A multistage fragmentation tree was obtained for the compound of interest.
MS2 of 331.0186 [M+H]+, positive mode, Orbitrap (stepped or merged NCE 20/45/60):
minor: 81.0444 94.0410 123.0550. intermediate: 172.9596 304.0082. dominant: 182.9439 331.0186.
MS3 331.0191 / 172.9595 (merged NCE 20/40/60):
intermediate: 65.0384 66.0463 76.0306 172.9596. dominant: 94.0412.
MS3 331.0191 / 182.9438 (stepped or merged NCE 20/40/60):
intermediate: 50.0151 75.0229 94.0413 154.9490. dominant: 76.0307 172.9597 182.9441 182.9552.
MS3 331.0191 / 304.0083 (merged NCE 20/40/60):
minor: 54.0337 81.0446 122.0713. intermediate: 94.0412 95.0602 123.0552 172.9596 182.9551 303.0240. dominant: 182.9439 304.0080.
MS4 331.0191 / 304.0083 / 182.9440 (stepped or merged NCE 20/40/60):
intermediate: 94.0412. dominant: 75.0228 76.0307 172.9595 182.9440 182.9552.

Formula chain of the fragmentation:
C14H12BrN4O+, minus C7H8N4 gives C7H4BrO+
C14H12BrN4O+, minus CHN gives C13H11BrN3O+, minus C6H7N3 gives C7H4BrO+
{"formula": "C14H11BrN4O", "smiles": "Cc1cc2ncc(NC(=O)c3cccc(Br)c3)cn2n1"}
